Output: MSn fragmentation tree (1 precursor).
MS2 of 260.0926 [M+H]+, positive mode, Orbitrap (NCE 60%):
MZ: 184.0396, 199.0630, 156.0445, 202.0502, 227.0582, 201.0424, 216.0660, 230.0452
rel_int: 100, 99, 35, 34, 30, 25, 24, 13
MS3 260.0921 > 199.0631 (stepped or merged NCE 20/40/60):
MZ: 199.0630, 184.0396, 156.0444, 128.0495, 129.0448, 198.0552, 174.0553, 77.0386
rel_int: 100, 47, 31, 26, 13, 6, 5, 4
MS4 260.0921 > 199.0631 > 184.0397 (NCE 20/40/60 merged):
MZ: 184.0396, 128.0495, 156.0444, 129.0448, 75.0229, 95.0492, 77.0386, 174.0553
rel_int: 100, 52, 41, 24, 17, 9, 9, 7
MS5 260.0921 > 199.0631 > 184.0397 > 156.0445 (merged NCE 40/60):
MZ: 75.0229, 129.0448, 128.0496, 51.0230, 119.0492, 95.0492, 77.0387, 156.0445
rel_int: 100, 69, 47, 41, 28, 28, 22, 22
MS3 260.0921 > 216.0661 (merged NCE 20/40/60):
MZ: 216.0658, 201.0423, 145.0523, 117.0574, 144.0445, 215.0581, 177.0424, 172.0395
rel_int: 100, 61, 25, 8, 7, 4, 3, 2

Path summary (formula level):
C14H14NO4+ -(C2H5O2)-> C12H9NO2+ -(CH3)-> C11H6NO2+ -(CO)-> C10H6NO+
C14H14NO4+ -(C2H4O)-> C12H10NO3+
formula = C14H13NO4
class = Organoheterocyclic compounds > Quinolines and derivatives > Furanoquinolines
smiles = COc1ccc2c(OC)c3ccoc3nc2c1OC
name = Skimmianine
